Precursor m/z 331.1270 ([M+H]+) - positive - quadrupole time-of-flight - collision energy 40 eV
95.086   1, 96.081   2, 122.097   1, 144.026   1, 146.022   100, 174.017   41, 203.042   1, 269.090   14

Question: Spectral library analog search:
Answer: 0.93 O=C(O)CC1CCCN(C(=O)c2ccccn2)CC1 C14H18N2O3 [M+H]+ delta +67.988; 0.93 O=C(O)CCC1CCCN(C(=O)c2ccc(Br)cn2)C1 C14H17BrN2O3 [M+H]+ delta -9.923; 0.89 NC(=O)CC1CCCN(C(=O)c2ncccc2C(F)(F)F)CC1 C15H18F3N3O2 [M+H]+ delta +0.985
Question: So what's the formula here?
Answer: C15H17F3N2O3
Question: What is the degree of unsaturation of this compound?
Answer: 7
Question: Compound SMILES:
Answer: O=C(O)CCC1CCCN(C(=O)c2ncccc2C(F)(F)F)C1
Question: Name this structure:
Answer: 3-{1-[3-(trifluoromethyl)pyridine-2-carbonyl]piperidin-3-yl}propanoic acid
